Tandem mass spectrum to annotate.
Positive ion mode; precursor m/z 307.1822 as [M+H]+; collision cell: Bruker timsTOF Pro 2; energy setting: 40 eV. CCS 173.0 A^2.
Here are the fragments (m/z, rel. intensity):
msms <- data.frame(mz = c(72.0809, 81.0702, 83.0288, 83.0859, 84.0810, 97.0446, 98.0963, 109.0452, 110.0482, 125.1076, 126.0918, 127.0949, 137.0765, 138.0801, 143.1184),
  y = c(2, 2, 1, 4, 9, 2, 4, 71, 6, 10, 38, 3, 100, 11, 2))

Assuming [M+H]+, subtracting the adduct gives 307.1822 - 1.0073 = 306.1749 Da for the neutral.
10 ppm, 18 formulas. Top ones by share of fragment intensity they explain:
C10H23FN8S -0.4 ppm, 75%
C17H23FN2O2 +1.9 ppm, 96%
C10H20F2N8O +6.9 ppm, 93%
C15H22F4N2 +9.8 ppm, 75%
C12H21F3N6 -10.0 ppm, 75%
Fragment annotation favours C17H23FN2O2, with a +1.9 ppm error and RDBE of 7.
Annotated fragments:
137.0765 C9H10F+, loss of C8H14N2O2
126.0918 C7H12NO+, loss of C10H12FNO
125.1076 C7H13N2+, loss of C10H11FO2
109.0452 C7H6F+, loss of C10H18N2O2; fluorobenzyl
98.0963 C6H12N+, loss of C11H12FNO2
84.0810 C5H10N+, loss of C12H14FNO2; tetrahydropyridinium (piperidine type)
83.0859 C6H11+, loss of C11H13FN2O2
Parts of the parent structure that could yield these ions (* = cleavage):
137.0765 *C(C)(C)c1cccc(F)c1
126.0918 *C1CCC(=O)NC1(C)C
The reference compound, CC(C)(C(=O)NC1CCC(=O)NC1(C)C)c1cccc(F)c1, has the formula C17H23FN2O2.
